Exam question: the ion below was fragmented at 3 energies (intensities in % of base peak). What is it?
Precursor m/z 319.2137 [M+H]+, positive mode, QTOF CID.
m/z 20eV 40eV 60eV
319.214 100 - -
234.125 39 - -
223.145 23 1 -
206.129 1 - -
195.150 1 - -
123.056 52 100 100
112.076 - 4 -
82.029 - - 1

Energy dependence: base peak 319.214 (C17H27N4O2+) at low CE -> 123.056 (C6H7N2O+) at high CE.
1. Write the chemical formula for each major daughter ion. 234.125 C12H16N3O2+, 223.145 C12H19N2O2+, 123.056 C6H7N2O+
2. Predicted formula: C17H26N4O2
3. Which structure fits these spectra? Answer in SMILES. Cc1c(C(=O)N2CCC(C(=O)N3CCCCC3)CC2)cnn1C
